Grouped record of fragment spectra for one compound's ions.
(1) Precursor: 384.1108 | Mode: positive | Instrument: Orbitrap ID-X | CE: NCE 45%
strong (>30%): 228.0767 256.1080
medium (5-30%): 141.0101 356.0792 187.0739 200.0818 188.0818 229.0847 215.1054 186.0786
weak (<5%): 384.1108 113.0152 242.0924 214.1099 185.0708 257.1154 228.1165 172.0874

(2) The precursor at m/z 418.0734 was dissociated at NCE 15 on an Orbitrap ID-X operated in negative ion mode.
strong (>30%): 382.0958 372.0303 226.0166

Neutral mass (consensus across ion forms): 383.1035 from 384.1108 as [M+H]+, 383.1040 from 418.0734 as [M+Cl]-
FORMULA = C20H18ClN3O3
FRAGMENTS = from the [M+H]+ precursor, 356.0792 C18H15ClN3O3+, 256.1080 C14H14N3O2+, 228.0767 C12H10N3O2+, 187.0739 C10H9N3O+, 141.0101 C7H6ClO+
SMILES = CCOc1ccc(-c2cccc(NC(=O)COc3ccc(Cl)cc3)c2)nn1
